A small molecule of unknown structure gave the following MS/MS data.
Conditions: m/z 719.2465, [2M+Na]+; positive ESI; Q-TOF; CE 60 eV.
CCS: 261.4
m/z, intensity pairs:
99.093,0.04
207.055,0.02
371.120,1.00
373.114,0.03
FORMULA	C13H24N4O3S2
SMILES	CN1CCN(S(=O)(=O)N2CSCC2C(=O)N(C)C2CC2)CC1
